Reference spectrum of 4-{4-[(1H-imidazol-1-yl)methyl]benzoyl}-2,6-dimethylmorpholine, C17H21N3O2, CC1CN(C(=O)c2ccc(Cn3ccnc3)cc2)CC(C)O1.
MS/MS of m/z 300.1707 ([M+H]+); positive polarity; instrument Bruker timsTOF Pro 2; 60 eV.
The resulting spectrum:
+++, >30% | 91.055 [C7H7+] / 90.047 [C7H6+]
++, 5-30% | 146.097 [C10H12N+] / 118.067 [C8H8N+] / 118.042 / 105.071 / 103.055 [C8H7+] / 89.040 [C7H5+]
